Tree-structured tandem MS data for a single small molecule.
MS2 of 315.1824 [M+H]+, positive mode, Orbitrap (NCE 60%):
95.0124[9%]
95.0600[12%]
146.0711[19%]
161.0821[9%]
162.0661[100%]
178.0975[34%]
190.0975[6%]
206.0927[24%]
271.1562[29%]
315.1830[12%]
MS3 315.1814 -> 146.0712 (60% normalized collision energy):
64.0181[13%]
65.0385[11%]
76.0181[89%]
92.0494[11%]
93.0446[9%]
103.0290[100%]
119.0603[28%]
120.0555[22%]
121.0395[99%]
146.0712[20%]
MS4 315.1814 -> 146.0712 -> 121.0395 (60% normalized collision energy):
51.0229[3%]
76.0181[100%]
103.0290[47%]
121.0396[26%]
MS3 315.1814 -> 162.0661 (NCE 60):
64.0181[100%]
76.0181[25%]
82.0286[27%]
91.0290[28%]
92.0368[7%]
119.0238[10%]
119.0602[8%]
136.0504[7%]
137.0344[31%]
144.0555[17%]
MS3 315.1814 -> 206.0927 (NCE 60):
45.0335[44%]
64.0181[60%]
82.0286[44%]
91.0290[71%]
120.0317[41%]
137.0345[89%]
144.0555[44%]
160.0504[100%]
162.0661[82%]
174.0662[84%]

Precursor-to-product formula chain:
C17H23N4O2+ -(C9H15NO2)-> C8H8N3+
1. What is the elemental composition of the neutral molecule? C17H22N4O2
2. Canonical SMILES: C1CCC(c2nc(-c3ccnc(N4CCOCC4)c3)no2)CC1
3. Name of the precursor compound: 4-[4-(5-CYCLOHEXYL-1,2,4-OXADIAZOL-3-YL)PYRIDIN-2-YL]MORPHOLINE
